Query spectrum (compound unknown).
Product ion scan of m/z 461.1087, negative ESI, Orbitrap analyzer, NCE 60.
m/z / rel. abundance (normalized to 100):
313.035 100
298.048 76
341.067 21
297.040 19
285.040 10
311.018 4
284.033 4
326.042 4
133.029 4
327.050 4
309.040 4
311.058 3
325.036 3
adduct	[M-H]-
formula	C22H22O11
smiles	COc1cc2oc(-c3ccc(O)c(O)c3)cc(=O)c2c(O)c1C1OC(CO)C(O)C(O)C1O
name	Swertiajaponin
reported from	Swertia japonica, Swertia leducii, Knautia montana and others
